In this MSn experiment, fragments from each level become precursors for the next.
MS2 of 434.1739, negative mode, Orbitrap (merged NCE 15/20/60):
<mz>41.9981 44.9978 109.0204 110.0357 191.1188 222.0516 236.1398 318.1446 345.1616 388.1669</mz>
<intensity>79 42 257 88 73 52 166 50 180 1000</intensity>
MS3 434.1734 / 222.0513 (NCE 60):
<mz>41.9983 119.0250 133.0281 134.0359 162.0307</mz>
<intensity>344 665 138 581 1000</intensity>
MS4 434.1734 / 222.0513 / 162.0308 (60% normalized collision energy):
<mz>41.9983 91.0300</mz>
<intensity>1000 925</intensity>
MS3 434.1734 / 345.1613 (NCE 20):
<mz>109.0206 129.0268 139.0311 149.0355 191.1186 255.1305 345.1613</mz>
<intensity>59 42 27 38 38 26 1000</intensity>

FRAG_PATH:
C18H26F2N3O7-, minus C9H18F2O3 gives C9H8N3O4-, minus C2H4O2 gives C7H4N3O2-
C18H26F2N3O7-, minus C2H3NO3 gives C16H23F2N2O4-
Question: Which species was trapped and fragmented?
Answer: [M+HCOO]-
Question: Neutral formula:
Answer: C17H25F2N3O5
Question: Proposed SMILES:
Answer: CCCC(CCC)C(=O)Nc1ccn(C2OC(CO)C(O)C2(F)F)c(=O)n1
